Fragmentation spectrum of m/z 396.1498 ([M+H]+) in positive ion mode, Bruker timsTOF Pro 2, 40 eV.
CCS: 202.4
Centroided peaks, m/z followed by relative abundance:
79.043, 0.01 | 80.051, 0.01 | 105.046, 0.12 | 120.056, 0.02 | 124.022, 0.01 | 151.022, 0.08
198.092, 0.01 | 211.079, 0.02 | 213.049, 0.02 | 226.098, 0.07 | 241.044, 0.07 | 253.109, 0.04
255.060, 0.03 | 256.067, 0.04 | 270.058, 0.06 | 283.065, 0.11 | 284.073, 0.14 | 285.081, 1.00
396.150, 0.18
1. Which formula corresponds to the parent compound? C20H21N5O2S
2. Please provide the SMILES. COc1ccc(-n2c(SC3CCCCNC3=O)nnc2-c2ccncc2)cc1
